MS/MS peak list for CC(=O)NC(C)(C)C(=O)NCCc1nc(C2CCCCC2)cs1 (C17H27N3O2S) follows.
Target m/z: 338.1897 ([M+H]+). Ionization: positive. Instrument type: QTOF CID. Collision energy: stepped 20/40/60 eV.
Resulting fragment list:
30-100% | 194.101 [C11H16NS+],338.190 [C17H28N3O2S+],211.127 [C11H19N2S+],182.101 [C10H16NS+]
5-30% | 100.076 [C5H10NO+],320.179 [C17H26N3OS+],128.072 [C6H10NO2+],196.098
